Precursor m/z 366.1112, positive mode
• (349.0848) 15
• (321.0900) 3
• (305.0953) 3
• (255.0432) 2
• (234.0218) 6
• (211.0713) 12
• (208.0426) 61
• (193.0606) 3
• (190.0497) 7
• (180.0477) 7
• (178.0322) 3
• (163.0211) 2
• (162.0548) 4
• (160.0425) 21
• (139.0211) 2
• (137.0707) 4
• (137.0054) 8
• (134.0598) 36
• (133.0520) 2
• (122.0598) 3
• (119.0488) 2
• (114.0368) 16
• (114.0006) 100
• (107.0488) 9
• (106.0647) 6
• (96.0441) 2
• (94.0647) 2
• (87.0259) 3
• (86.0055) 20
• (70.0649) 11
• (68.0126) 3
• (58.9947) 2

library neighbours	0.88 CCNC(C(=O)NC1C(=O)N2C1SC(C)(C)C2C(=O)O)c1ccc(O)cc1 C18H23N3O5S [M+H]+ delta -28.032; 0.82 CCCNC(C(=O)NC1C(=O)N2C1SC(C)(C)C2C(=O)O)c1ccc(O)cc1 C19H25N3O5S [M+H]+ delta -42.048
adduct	[M+H]+
neutral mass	365.1045
candidate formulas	C13H17F2N3O7 (+1.3 ppm), C16H19N3O5S (-1.7 ppm), C17H20FN3OS2 (+2.0 ppm), C11H22F2NO8P (-3.2 ppm), C13H21Cl2N5O3 (+4.9 ppm); 53 CHNOPSFCl formulas within 5 ppm
formula	C16H19N3O5S
precursor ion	C16H20N3O5S+
neutral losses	H3N (ammonia) to 349.0848
np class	Amino acids and Peptides > β-lactams
groups	carboxylic acid; amide; lactam; phenol; primary amine; thioether; benzene ring
name	amoxicillin
smiles	S1C2C(NC(=O)C(N)c3ccc(O)cc3)C(=O)N2C(C(=O)O)C1(C)C
instrument	Orbitrap ID-X
collision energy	NCE 15/20/60 merged
